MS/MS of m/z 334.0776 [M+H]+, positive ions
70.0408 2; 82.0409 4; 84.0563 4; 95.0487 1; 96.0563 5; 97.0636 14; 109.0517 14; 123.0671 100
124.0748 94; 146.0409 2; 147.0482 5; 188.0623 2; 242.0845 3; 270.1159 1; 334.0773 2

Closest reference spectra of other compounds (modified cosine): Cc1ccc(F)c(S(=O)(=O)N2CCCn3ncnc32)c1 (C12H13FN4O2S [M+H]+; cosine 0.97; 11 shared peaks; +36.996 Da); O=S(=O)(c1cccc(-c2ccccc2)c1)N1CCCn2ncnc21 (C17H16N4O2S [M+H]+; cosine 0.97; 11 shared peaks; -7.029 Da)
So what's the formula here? C14H12FN5O2S
Top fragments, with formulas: 123.0671 C5H7N4+; 84.0563 C3H6N3+
Which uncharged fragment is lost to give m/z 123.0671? C9H6FNO2S
Identify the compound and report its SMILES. O=S(=O)(c1cnc2ccc(F)cc2c1)N1CCCn2ncnc21
MS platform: Bruker timsTOF Pro 2
Collision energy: 40 eV
CCS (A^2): 171.4
